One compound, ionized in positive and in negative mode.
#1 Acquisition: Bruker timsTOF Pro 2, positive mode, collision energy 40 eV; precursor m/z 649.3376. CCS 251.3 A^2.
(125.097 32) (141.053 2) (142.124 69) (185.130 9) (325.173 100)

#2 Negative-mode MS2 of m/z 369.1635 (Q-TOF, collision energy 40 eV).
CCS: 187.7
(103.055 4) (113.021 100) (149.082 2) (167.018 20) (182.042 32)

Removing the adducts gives 324.1652 from 649.3376 as [2M+H]+; 324.1653 from 369.1635 as [M+HCOO]-.
Formula	C17H22F2N2O2
Fragments	from the [2M+H]+ precursor, 325.173 C17H23F2N2O2+; 185.130 C9H17N2O2+; 142.124 C8H16NO+; 125.097 C8H13O+
Smiles	CC(NC(=O)NC1C2CCOC2C1(C)C)c1ccc(F)c(F)c1
